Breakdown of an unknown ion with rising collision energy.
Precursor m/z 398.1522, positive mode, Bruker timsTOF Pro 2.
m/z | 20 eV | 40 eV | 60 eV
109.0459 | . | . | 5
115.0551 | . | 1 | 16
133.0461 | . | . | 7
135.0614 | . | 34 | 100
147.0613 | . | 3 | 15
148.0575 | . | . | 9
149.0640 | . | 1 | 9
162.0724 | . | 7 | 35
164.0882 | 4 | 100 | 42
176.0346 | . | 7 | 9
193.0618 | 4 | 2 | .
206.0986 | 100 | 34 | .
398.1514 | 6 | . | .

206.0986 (C12H13FNO+) is most intense at low collision energy but is overtaken by 135.0614 (C9H8F+) at high collision energy.
1. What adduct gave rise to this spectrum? [M+H]+
2. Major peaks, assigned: 206.0986 C12H13FNO+; 164.0882 C10H11FN+; 162.0724 C10H9FN+; 147.0613 C10H8F+; 135.0614 C9H8F+
3. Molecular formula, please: C21H20FN3O4
4. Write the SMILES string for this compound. CC(=O)N1CCC(NC(=O)c2cccc3c2oc(=O)n3C)c2ccc(F)cc2C1
